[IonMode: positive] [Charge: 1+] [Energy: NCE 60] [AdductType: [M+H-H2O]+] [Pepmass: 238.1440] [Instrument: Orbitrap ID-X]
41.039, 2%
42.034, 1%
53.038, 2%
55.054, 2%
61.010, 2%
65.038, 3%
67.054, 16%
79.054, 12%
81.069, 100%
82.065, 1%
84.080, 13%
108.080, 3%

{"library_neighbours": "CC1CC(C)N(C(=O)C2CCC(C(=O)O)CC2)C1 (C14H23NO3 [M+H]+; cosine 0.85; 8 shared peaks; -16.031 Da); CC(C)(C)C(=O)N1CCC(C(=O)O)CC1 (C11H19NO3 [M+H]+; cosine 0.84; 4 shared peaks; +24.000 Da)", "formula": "C13H21NO4", "precursor_ion": "C13H20NO3+", "fragments": "84.080 C5H10N+; 81.069 C6H9+; 79.054 C6H7+; 67.054 C5H7+", "smiles": "O=C(O)C1CCCC(C(=O)NCC2(CO)CC2)C1"}
